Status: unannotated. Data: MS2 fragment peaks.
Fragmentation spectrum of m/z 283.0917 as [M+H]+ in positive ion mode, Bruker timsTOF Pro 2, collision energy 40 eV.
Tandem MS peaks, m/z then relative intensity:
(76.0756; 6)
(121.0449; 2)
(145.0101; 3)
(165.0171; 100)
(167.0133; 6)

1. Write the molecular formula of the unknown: C13H15FN2O2S
2. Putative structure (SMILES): CC(O)CNC(=O)NCc1cc2cc(F)ccc2s1
3. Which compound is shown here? 1-[(5-fluoro-1-benzothiophen-2-yl)methyl]-3-[(2R)-2-hydroxypropyl]urea
